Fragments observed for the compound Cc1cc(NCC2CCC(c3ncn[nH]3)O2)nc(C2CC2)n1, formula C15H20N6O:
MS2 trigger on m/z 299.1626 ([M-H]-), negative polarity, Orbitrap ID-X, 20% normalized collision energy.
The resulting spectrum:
mz,intensity,formula
108.0563,100,C5H6N3-
281.1519,23,C15H17N6-
299.1625,999,C15H19N6O-
